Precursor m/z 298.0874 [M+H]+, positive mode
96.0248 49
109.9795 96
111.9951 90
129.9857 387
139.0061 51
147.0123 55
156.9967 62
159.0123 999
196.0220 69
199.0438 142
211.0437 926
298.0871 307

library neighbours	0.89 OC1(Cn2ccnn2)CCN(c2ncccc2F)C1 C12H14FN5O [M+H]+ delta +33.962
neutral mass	297.0793
candidate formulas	C11H20ClNO4S (-0.1 ppm), C9H13F6NO3 (+0.5 ppm), C12H13ClFN5O (+2.9 ppm), C13H8FN7O (+9.0 ppm); 43 CHNOPSFCl formulas within 10 ppm
formula	C12H13ClFN5O
fragments	211.0437 C10H9ClFN2+, 199.0438 C9H9ClFN2+, 159.0123 C6H5ClFN2+, 156.9967 C6H3ClFN2+, 147.0123 C5H5ClFN2+, 129.9857 C5H2ClFN+, 111.9951 C5H3ClN+, 109.9795 C5HClN+
smiles	OC1(Cn2ccnn2)CCN(c2ncc(Cl)cc2F)C1
instrument	Bruker timsTOF Pro 2
collision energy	20/40/60 eV combined
ccs	158.3
